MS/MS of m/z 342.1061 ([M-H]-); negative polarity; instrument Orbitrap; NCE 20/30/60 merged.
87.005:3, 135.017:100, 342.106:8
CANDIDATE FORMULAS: C10H17ClF3N7O (-0.4 ppm), C13H27ClNO3PS (-1.2 ppm), C15H16F3N3O3 (-2.9 ppm); 39 CHNOPSFCl formulas within 5 ppm
FORMULA: C15H16F3N3O3
SMILES: COc1cc(OC)cc(C(=O)NCCn2ccc(C(F)(F)F)n2)c1
